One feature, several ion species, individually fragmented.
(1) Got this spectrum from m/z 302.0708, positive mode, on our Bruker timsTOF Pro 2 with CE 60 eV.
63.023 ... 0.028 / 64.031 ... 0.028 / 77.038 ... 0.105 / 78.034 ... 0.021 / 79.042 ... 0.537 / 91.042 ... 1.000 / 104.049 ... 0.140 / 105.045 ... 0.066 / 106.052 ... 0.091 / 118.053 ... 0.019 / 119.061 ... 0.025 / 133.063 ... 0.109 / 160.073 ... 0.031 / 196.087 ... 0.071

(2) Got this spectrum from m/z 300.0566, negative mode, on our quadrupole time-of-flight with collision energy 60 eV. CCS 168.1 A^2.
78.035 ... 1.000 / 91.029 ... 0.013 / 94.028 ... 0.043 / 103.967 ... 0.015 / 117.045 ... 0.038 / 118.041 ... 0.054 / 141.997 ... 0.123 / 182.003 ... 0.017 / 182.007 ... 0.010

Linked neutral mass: 301.0635 from 302.0708 as [M+H]+, 301.0639 from 300.0566 as [M-H]-
Give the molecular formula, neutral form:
C13H11N5O2S
Major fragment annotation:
from the [M-H]- precursor, 141.997 C5H4NO2S-, 78.035 C5H4N-
Top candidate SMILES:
O=S(=O)(Nc1ncn(-c2ccccc2)n1)c1cccnc1
Any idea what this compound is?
N-(1-phenyl-1H-1,2,4-triazol-3-yl)pyridine-3-sulfonamide
